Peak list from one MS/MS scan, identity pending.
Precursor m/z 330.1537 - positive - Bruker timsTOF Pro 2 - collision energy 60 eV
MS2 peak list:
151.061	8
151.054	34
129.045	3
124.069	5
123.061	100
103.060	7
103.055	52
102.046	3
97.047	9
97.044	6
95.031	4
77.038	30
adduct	[M+H]+
formula	C16H24FNO3S
groups	amide, benzene ring, aryl fluoride
name	N-tert-butyl-4-fluoro-N-(2-methanesulfonylethyl)-3,5-dimethylbenzamide
smiles	Cc1cc(C(=O)N(CCS(C)(=O)=O)C(C)(C)C)cc(C)c1F
